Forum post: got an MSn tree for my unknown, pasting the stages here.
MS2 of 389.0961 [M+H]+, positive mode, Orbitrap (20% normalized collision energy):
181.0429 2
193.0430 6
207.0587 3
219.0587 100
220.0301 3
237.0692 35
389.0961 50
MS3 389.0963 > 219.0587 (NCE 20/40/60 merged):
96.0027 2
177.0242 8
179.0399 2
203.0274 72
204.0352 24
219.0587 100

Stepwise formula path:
C19H18FN2O4S+ -(C8H7FO3)-> C11H11N2OS+
formula	C19H17FN2O4S
smiles	COc1cccc2sc(N3CC(OC(=O)COc4ccc(F)cc4)C3)nc12
